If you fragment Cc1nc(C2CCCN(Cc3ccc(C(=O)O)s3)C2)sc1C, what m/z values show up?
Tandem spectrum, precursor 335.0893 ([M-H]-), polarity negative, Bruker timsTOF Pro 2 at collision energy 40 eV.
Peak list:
mz,intensity
82.9962,18
85.0122,69
111.0149,100
124.0221,23
166.0690,39
250.0736,89
276.0772,35
291.1002,73
Ion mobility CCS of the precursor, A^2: 187.9
